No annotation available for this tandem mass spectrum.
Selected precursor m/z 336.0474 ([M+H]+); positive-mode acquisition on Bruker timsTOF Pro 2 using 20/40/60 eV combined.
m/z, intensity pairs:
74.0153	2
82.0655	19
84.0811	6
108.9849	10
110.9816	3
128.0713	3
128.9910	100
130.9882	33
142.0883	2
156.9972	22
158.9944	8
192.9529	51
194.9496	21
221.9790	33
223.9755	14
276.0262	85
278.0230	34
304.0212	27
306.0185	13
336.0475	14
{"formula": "C13H15ClFNO4S", "smiles": "COC(=O)C1CCN(S(=O)(=O)c2ccc(F)c(Cl)c2)CC1"}
